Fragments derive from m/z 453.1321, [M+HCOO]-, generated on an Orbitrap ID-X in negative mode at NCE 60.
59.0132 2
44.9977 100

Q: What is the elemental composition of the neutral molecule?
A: C21H25ClO6
Q: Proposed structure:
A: CCOc1ccc(Cc2cc(C3OC(CO)C(O)C(O)C3O)ccc2Cl)cc1
Q: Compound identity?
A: Dapagliflozin
